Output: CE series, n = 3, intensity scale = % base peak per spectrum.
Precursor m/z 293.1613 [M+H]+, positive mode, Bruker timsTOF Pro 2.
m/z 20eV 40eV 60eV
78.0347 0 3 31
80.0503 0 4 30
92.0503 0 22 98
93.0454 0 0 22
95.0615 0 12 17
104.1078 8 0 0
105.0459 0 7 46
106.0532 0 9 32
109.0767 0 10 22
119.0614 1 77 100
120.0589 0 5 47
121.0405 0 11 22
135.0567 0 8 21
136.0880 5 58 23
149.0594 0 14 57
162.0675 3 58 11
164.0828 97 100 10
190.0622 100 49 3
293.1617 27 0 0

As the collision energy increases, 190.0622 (C9H8N3O2+) gives way to 119.0614 (C7H7N2+) as the dominant ion.
Q: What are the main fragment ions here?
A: 190.0622 C9H8N3O2+, 164.0828 C8H10N3O+, 162.0675 C8H8N3O+, 136.0880 C7H10N3+, 135.0567 C7H7N2O+, 119.0614 C7H7N2+, 106.0532 C6H6N2+, 105.0459 C6H5N2+
Q: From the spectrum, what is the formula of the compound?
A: C14H20N4O3
Q: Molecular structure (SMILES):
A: CCC(COC)NC(=O)Nc1cc(-c2ccco2)nn1C
